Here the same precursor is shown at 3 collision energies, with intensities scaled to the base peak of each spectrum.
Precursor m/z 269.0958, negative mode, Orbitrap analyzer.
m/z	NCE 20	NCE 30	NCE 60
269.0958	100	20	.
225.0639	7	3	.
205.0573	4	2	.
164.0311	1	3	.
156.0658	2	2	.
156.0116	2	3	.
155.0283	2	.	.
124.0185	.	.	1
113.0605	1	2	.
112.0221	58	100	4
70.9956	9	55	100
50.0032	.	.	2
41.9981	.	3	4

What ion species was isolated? [M-H]-. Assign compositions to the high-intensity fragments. 112.0221 C5H6NS-. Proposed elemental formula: C12H18N2O3S. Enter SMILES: Cc1nc(C)c(C(=O)NC(C)(C(=O)O)C(C)C)s1.
